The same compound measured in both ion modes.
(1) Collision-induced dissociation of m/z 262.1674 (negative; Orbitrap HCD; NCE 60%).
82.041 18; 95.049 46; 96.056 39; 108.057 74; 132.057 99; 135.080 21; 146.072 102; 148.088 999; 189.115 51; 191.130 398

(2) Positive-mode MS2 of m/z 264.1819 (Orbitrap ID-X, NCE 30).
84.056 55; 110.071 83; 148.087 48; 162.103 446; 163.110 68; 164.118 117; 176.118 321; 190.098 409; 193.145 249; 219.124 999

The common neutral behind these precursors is 263.1747 from 262.1674 as [M-H]-; 263.1746 from 264.1819 as [M+H]+.
FORMULA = C13H21N5O
FRAGMENTS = from the [M+H]+ precursor, 219.124 C11H15N4O+; 193.145 C10H17N4+; 190.098 C10H12N3O+; 176.118 C10H14N3+; 162.103 C9H12N3+
SMILES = CCNC(=O)N1CC(c2n[nH]c(C)n2)C(C2CC2)C1
